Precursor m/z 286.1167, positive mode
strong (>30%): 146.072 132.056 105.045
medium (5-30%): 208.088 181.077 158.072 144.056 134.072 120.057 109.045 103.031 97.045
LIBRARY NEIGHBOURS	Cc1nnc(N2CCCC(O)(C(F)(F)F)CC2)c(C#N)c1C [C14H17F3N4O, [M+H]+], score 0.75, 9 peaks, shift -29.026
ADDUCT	[M+H]+
FORMULA	C13H14F3N3O
SMILES	N#Cc1cccnc1N1CCCC(O)(C(F)(F)F)CC1
INSTRUMENT	Bruker timsTOF Pro 2
COLLISION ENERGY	40 eV
CCS	158.2
